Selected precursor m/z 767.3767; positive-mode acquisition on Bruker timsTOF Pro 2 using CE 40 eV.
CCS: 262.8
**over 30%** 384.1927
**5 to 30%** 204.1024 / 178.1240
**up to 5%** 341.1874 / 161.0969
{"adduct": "[2M+H]+", "neutral_mass": "383.1845", "formula": "C21H25N3O4", "smiles": "COc1ccccc1C1CCN(C(=O)NCc2cccc(OCC(N)=O)c2)C1", "name": "N-{[3-(carbamoylmethoxy)phenyl]methyl}-3-(2-methoxyphenyl)pyrrolidine-1-carboxamide"}
